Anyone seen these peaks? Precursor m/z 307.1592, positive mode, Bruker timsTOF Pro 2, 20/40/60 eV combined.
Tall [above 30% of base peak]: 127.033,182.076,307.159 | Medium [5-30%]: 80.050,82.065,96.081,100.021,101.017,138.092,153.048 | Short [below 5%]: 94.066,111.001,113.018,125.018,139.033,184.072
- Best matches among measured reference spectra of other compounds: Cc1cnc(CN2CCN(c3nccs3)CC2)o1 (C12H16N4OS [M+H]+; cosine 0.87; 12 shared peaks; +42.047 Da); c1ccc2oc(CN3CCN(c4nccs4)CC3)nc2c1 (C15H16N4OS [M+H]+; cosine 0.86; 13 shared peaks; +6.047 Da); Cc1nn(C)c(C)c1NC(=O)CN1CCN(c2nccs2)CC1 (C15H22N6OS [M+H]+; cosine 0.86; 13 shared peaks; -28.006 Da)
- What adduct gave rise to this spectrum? [M+H]+
- Neutral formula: C15H22N4OS
- SMILES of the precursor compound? CC(C)(C)c1cnc(CN2CCN(c3nccs3)CC2)o1
